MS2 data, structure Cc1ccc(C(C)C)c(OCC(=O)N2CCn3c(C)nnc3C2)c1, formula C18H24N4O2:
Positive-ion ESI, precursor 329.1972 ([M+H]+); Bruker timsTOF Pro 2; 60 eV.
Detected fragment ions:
strong (>30%): 110.0721 137.0827
medium (5-30%): 84.0567 96.0567 97.0642
weak (<5%): 105.0708 120.0565
Collision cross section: 174.7
